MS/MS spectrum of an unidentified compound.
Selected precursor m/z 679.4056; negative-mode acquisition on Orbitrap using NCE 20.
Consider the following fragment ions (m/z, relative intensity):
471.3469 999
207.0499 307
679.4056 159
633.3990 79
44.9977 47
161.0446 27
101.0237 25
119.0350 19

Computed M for [M+HCOO]-: 679.4056 - 44.9982 = 634.4074
138 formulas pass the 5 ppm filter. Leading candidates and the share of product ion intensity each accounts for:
C26H56F2N6O9 -0.5 ppm, 100%
C33H50N10O3 +1.0 ppm, 100%
C36H58O9 -1.1 ppm, 100%
Tie-break: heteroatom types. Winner C36H58O9 (-1.1 ppm, RDBE 8); runner-up C33H50N10O3 needs more element kinds.
Annotated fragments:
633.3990 C36H57O9-, loss of formic acid from the adduct (CH2O2)
471.3469 C30H47O4-, loss of C7H12O7
207.0499 C7H11O7-, loss of C30H48O4
44.9977 CHO2-, loss of C36H58O9
Fragment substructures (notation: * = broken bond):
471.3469 *OC(=O)C12CCC(C)(C)CC1C1=CCC3C4(C)CCC(O)C(C)(CO)C4CCC3(C)C1(C)CC2
207.0499 *C(=O)OC1OC(CO)C(O)C(O)C1O
The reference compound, O(C(=O)C12CCC(C)(C)CC1C1=CCC3C4(C)CCC(O)C(C)(CO)C4CCC3(C)C1(C)CC2)C1OC(CO)C(O)C(O)C1O, has the formula C36H58O9.
